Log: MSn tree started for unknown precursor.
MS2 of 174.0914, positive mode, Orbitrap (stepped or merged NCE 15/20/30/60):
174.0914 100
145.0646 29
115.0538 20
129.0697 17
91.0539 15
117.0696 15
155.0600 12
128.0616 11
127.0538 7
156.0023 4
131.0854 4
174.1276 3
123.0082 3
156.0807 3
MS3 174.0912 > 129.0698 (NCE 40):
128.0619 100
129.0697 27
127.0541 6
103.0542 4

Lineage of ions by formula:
C11H12NO+ -(CH3NO)-> C10H9+
Adduct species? [M+H-H2O]+. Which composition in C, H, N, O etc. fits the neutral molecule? C11H13NO2. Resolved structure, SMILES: C1NCC(C(=O)O)C1c1ccccc1.
